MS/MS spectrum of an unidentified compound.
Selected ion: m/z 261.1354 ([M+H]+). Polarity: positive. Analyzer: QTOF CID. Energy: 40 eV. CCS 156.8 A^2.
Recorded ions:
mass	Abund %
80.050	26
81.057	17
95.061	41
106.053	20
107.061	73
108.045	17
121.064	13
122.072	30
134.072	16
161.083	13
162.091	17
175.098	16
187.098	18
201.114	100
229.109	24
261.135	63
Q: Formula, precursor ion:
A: C13H17N4O2+
Q: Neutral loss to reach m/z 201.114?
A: C2H4O2
Q: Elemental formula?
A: C13H16N4O2
Q: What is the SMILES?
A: COC(=O)C1CCc2nnc(-c3cccn3C)n2C1
